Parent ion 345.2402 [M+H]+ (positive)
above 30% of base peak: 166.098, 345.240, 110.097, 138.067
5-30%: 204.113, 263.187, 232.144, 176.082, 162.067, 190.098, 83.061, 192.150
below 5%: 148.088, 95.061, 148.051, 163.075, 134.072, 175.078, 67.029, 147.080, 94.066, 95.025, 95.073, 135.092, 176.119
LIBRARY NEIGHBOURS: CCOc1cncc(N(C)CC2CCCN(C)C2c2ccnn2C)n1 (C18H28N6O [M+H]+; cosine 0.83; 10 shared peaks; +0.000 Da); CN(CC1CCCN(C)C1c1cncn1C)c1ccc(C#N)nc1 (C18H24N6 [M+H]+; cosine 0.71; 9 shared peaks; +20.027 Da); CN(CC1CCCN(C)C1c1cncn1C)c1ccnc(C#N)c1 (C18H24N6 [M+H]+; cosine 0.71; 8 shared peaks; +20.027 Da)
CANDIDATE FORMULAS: C18H28N6O (+1.3 ppm), C23H30F2 (+4.0 ppm), C13H28F4N6 (+5.1 ppm), C20H37ClS (+7.2 ppm), C10H29FN8O4 (+9.7 ppm); 19 CHNOPSFCl formulas within 10 ppm
FORMULA: C18H28N6O
FRAGMENTS: 263.187 C14H23N4O+; 204.113 C11H14N3O+; 166.098 C8H12N3O+; 138.067 C6H8N3O+; 110.097 C7H12N+
GROUPS: tertiary amine, piperidine, imidazole
SMILES: C1CCC(CN(C)c2cncc(OCC)n2)C(c2cncn2C)N1C
NAME: 6-ethoxy-N-methyl-N-{[(2R,3S)-1-methyl-2-(1-methyl-1H-imidazol-5-yl)piperidin-3-yl]methyl}pyrazin-2-amine
INSTRUMENT: Bruker timsTOF Pro 2
COLLISION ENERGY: 20/40/60 eV combined
CCS: 179.8
